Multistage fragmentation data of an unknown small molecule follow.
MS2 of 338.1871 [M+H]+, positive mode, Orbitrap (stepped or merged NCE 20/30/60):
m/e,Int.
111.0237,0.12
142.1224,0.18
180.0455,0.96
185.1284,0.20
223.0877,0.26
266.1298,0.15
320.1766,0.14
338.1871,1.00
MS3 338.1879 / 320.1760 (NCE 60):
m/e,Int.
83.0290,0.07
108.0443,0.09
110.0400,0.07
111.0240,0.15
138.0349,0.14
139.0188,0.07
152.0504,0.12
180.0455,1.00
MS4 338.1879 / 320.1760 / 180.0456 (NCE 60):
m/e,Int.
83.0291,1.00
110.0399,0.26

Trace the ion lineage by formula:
C17H25FN3O3+, minus H2O gives C17H23FN3O2+, minus C8H16N2 gives C9H7FNO2+
FORMULA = C17H24FN3O3
SMILES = CCC(CO)N1CCN(C(=O)c2cc(NC(C)=O)ccc2F)CC1
